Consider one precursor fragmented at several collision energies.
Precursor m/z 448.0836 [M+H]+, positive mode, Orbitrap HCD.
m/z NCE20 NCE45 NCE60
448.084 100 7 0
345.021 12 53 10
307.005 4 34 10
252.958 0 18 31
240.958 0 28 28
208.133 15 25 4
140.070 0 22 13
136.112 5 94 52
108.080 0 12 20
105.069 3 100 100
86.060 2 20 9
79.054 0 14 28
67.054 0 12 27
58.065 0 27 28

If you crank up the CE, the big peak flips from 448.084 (C18H22BrF3N3O2+) to 105.069 (C8H9+).
Q: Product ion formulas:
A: 345.021 C14H13BrF3N2+, 307.005 C11H11BrF3N2+, 252.958 C7H5BrF3N2+, 240.958 C6H5BrF3N2+, 208.133 C12H18NO2+, 140.070 C7H10NO2+, 136.112 C9H14N+, 108.080 C7H10N+
Q: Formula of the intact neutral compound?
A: C18H21BrF3N3O2
Q: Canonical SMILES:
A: CC1OC2(CC3CCC(C2)N3c2ncc(C(F)(F)F)cc2Br)CN(C)C1=O
